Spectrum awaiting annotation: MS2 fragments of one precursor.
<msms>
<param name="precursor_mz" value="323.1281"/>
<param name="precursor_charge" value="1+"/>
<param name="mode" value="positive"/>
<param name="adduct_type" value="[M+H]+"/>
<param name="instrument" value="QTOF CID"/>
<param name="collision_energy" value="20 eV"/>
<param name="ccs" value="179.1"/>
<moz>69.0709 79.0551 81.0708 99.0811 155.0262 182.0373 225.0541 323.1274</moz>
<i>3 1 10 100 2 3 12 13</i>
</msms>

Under [M+H]+, neutral M equals 323.1281 - 1.0073 = 322.1208 Da.
Candidates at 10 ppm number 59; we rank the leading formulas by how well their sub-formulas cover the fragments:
C13H18N6O2S -1.2 ppm, 100%
C15H19ClN4O2 +3.6 ppm, 100%
C10H20Cl2N8 +6.3 ppm, 100%
No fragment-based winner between C15H19ClN4O2 and C10H20Cl2N8; C15H19ClN4O2 is assigned (+3.6 ppm, RDBE 8).
Identify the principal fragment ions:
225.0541 C9H10ClN4O+, loss of C6H10O
99.0811 C6H11O+, loss of C9H9ClN4O
81.0708 C6H9+, loss of C9H11ClN4O2
For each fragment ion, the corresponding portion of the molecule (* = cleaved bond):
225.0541 *n1nnnc1COc1cc(Cl)ccc1C
99.0811 *CC1CCOCC1
So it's Cc1ccc(Cl)cc1OCc1nnnn1CC1CCOCC1, which fits C15H19ClN4O2.
